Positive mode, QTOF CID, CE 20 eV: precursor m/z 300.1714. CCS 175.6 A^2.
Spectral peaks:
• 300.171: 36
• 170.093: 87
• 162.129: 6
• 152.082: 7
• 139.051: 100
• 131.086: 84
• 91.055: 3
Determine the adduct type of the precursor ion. [M+H]+
Neutral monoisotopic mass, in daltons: 299.1634
Fragment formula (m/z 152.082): C7H10N3O+
Determine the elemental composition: C17H21N3O2
Note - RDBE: 9
Groups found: amide, benzene ring
Best-matching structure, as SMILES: Cc1nnc(CCC(=O)N(C)C2CCc3ccccc3C2)o1
